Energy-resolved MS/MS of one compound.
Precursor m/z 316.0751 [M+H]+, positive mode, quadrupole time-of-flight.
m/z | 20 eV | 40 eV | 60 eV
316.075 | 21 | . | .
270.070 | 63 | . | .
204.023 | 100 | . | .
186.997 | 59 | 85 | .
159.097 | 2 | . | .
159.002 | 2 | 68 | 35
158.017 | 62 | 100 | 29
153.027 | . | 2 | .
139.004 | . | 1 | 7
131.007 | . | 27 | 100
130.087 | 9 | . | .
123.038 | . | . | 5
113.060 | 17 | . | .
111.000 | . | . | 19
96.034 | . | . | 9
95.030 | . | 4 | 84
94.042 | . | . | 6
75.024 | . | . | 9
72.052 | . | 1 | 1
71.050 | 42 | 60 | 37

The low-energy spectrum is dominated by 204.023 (C8H8ClFNO2+), the high-energy spectrum by 131.007 (C6H5ClF+).
1. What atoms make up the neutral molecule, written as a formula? C14H15ClFNO4
2. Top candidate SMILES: c1c(C(NC(=O)CC2CCCO2)C(=O)O)ccc(Cl)c1F
